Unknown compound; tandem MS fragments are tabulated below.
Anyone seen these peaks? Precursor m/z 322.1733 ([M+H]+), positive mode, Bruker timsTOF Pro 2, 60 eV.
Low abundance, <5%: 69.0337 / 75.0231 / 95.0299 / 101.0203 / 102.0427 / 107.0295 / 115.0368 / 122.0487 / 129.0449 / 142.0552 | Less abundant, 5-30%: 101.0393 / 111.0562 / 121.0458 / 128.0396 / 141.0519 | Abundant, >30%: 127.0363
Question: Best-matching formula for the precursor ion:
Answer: C17H22F2N3O+
Question: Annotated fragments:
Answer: 141.0519 C8H7F2+; 127.0363 C7H5F2+; 111.0562 C5H7N2O+; 107.0295 C7H4F+; 75.0231 C6H3+
Question: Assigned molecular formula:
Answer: C17H21F2N3O
Question: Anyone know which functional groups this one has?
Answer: secondary amine, benzene ring, aryl fluoride
Question: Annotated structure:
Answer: c1(F)cc(F)ccc1C(NCc1nnc(C2CC2)o1)C(C)(C)C
